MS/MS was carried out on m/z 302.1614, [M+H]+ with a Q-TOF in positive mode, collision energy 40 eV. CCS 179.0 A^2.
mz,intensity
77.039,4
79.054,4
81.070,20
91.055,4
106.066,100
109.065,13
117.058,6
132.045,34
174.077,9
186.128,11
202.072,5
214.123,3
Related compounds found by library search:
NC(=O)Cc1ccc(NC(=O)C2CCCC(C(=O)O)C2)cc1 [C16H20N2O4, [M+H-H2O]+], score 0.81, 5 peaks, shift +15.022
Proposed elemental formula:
C15H19N5O2
Functional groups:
amide, alcohol, benzene ring
Deduced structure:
O=C(Nc1ccc(Cc2nnn[nH]2)cc1)C1(O)CCCCC1
